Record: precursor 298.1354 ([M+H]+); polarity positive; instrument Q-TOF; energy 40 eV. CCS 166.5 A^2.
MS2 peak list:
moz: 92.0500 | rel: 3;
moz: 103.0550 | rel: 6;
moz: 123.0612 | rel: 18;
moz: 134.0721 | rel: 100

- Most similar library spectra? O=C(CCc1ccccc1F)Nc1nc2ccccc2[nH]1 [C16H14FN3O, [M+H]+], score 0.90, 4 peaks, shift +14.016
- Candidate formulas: C17H16FN3O (+1.3 ppm), C12H19N5O2S (+7.3 ppm), C12H22F2NO3P (-8.1 ppm); 26 CHNOPSFCl formulas within 10 ppm
- Write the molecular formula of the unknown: C17H16FN3O
- Which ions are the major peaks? 123.0612 C8H8F+
- Unsaturation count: 11
- Functional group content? amide; benzene ring; imidazole; aryl fluoride
- Please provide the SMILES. CC(CC(=O)Nc1nc2ccccc2[nH]1)c1ccc(F)cc1
